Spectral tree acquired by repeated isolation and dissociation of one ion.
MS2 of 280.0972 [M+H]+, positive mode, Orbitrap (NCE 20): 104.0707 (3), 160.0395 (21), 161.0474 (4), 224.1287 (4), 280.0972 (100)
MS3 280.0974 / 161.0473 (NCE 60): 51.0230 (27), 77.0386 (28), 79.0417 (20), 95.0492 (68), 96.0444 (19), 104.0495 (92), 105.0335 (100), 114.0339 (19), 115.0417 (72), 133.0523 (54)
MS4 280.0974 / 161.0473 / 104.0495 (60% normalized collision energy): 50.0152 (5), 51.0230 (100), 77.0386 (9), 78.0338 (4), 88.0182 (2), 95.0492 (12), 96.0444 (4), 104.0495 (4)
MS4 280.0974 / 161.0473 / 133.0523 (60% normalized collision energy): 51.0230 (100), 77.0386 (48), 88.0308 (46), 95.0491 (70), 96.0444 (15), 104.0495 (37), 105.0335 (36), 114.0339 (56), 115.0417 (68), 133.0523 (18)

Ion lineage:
C17H14NO3+, minus C8H7O gives C9H7NO2+, minus CO gives C8H7NO+
{"formula": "C17H13NO3", "class": "Organic oxygen compounds > Organooxygen compounds > Carbonyl compounds", "smiles": "O=C(COc1cccc2c(=O)[nH]ccc12)c1ccccc1"}
